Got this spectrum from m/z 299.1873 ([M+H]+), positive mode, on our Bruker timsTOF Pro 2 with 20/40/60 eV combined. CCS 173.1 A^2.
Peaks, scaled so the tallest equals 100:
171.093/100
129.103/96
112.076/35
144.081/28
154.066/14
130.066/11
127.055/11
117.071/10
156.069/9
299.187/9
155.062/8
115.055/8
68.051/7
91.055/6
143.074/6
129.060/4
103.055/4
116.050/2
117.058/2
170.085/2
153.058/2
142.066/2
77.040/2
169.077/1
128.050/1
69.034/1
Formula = C17H22N4O
Smiles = Cc1cccc(-c2[nH]ncc2CN2CCC(CC(N)=O)C2)c1
